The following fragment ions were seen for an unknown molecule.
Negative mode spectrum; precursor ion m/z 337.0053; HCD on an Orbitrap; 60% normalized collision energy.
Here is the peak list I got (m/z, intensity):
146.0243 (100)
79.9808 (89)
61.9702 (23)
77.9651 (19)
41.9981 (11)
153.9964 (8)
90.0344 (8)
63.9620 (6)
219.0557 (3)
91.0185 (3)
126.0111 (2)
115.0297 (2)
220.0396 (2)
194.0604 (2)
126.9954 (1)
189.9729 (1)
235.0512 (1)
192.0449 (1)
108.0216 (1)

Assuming [M-H]-, subtracting the adduct gives 337.0053 + 1.0073 = 338.0126 Da for the neutral.
Accurate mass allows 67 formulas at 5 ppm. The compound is C14H11ClN2O4S (-0.7 ppm, 10 rings plus double bonds).
How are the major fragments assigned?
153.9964 C6H4NO2S-, loss of C8H6ClNO2
146.0243 C8H4NO2-, loss of C6H6ClNO2S
90.0344 C6H4N-, loss of C8H6ClNO4S
79.9808 H2NO2S-, loss of C14H8ClNO2
77.9651 NO2S-, loss of C14H10ClNO2
63.9620 O2S-, loss of C14H10ClN2O2
61.9702 NOS-, loss of C14H10ClNO3
41.9981 CNO-, loss of C13H10ClNO3S; cyanate
The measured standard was chlorthalidone (C14H11ClN2O4S), SMILES NS(=O)(=O)c1cc(C2(O)NC(=O)c3ccccc32)ccc1Cl.
